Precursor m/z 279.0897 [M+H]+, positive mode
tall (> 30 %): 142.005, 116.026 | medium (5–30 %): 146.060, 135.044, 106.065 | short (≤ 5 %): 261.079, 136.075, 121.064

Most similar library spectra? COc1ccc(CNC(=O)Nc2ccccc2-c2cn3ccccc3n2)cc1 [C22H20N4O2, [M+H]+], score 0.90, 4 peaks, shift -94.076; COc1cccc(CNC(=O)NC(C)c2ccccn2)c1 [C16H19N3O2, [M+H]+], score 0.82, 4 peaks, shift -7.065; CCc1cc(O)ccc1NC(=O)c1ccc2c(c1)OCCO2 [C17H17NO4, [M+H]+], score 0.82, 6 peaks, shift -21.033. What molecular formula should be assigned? C14H15ClN2O2. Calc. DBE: 8. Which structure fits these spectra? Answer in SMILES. C(CO)c1ccc(NC(=O)c2cc(Cl)cn2C)cc1. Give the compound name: 4-chloro-N-[4-(2-hydroxyethyl)phenyl]-1-methyl-1H-pyrrole-2-carboxamide. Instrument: Orbitrap ID-X. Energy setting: NCE 30%.
